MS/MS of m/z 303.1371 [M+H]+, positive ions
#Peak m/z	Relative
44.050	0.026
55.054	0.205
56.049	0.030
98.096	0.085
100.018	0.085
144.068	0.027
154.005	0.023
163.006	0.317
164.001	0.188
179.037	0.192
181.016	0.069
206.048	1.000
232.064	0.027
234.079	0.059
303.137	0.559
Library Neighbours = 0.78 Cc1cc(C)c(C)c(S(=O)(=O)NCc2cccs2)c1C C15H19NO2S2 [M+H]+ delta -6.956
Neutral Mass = 302.1298
Formula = C16H19ClN4
Fragments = 234.079 C12H13ClN3+, 206.048 C10H9ClN3+, 163.006 C8H4ClN2+, 98.096 C6H12N+, 56.049 C3H6N+, 55.054 C4H7+
Name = 6-chloro-2-(4-cyclobutylpiperazin-1-yl)quinoxaline
Smiles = Clc1ccc2nc(N3CCN(C4CCC4)CC3)cnc2c1
Instrument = Orbitrap ID-X, MSn scans merged into one pseudo-MS2
Collision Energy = merged NCE 20/30/40/60
